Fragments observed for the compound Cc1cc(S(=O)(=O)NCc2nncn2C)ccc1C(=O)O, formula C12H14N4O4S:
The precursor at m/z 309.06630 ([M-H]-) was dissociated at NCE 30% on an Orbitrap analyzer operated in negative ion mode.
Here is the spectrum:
Product m/z	I(rel)	label
55.02971	0.61
64.96980	0.10	HO2S-
155.01674	0.39	C7H7O2S-
175.02888	0.04	C4H7N4O2S-
265.07580	1.00	C11H13N4O2S-
